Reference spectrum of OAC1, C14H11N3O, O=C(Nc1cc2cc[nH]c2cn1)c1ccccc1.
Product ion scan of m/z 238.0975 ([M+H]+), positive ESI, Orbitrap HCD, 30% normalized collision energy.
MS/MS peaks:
strong (>30%): 105.0333 [C7H5O+] 135.0552 220.0875 [C14H10N3+]
medium (5-30%): 238.0982 [C14H12N3O+]
